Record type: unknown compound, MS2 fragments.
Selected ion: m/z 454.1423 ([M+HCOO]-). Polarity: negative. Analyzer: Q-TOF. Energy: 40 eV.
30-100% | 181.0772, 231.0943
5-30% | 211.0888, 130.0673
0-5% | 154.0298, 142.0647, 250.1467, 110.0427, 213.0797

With [M+HCOO]- as the ion type, we get M = 454.1423 - 44.9982 = 409.1441.
Note: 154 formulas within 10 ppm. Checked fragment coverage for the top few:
C22H20FN3O4 +0.8 ppm, 100%
C19H25Cl2N5O +1.2 ppm, 100%
C18H19N9OS +1.9 ppm, 100%
C15H17F6N7 -2.1 ppm, 100%
C23H16FN7 -2.5 ppm, 100%
C22H20FN3O4 and C15H17F6N7 explain the fragments about equally well. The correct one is C22H20FN3O4 (+0.8 ppm, RDBE 14).
Reading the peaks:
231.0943 C13H12FN2O-, loss of C10H9NO5
181.0772 C12H9N2-, loss of C11H12FNO6
154.0298 C10H4NO-, loss of C13H17FN2O5
Bond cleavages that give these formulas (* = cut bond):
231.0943 *C1CCOC1c1cnn(-c2ccccc2F)c1
Confirmed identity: (2S,3S)-N-[(1,3-dioxaindan-5-yl)methyl]-2-[1-(2-fluorophenyl)-1H-pyrazol-4-yl]oxolane-3-carboxamide, C22H20FN3O4, O=C(NCc1ccc2c(c1)OCO2)C1CCOC1c1cnn(-c2ccccc2F)c1
